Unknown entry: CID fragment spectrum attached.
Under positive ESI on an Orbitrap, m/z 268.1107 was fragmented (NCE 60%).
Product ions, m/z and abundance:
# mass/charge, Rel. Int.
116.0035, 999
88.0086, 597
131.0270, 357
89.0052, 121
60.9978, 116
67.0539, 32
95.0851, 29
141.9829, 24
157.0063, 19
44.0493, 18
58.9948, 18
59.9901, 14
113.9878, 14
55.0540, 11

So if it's [M+H]+, the molecule itself is 268.1107 - 1.0073 = 267.1034 Da.
Got 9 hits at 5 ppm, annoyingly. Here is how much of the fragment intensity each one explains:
C7H18ClN7S +0.5 ppm, 78%
C10H19FNO4P -0.6 ppm, 63%
C11H19ClFNO3 -1.2 ppm, 6%
C12H17N3O2S -2.7 ppm, 100%
The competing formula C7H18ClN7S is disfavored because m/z 131.0270, explained by C12H17N3O2S as C4H7N2OS+, is not a subformula ion of it.
Taking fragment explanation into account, C12H17N3O2S ranks highest (-2.7 ppm; RDBE 6).
MS2 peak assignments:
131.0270 C4H7N2OS+, loss of C8H11NO
116.0035 C3H4N2OS+, loss of C9H14NO
88.0086 C2H4N2S+, loss of C10H14NO2
67.0539 C5H7+, loss of C7H11N3O2S
Suggested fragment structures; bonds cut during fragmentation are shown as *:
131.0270 *Nc1ncc(OC)s1
116.0035 *Nc1ncc(O*)s1
67.0539 *CC=CCC*
Assigned: 1-[(cyclohex-3-en-1-yl)methyl]-3-(5-methoxy-1,3-thiazol-2-yl)urea / C12H17N3O2S / COc1cnc(NC(=O)NCC2CC=CCC2)s1
